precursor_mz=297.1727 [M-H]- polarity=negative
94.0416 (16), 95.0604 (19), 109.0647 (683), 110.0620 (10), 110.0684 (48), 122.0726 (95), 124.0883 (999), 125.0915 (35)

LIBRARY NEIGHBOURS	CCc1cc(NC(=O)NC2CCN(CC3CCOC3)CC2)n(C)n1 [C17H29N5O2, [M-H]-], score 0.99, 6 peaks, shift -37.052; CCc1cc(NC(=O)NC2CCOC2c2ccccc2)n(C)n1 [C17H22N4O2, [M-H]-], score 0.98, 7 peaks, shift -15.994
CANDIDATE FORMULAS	C17H22N4O (+2.1 ppm), C10H19FN10 (+7.2 ppm), C14H28F2O2S (+7.3 ppm), C14H26N4OS (-9.2 ppm); 17 CHNOPSFCl formulas within 10 ppm
FORMULA	C17H22N4O
GROUPS	urea; benzene ring; pyrazole
SMILES	CCc1cc(NC(=O)NC2(C)Cc3ccccc3C2)n(C)n1
NAME	3-(3-ethyl-1-methyl-1H-pyrazol-5-yl)-1-(2-methyl-2,3-dihydro-1H-inden-2-yl)urea
INSTRUMENT	Bruker timsTOF Pro 2
COLLISION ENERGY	40 eV
CCS	182.8
